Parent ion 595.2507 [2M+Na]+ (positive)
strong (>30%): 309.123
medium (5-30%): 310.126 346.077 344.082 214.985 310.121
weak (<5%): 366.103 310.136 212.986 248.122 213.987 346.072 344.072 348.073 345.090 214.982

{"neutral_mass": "286.1317", "formula": "C16H18N2O3", "instrument": "Bruker timsTOF Pro 2", "collision_energy": "20 eV"}
